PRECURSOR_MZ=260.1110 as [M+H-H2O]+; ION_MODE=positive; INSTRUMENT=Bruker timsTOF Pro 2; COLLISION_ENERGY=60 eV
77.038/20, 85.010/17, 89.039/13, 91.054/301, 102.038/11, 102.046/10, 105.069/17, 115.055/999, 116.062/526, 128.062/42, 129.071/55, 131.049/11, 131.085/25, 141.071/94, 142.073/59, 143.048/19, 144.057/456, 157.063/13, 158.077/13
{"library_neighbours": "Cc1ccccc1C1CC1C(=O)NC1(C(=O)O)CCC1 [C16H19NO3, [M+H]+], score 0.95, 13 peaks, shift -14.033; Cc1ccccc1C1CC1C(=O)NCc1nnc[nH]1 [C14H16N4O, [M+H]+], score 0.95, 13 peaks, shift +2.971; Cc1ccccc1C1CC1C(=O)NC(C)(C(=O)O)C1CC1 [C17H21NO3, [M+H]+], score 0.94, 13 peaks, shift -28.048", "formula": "C15H19NO2S", "smiles": "Cc1ccccc1C1CC1C(=O)NC1CCS(=O)C1"}
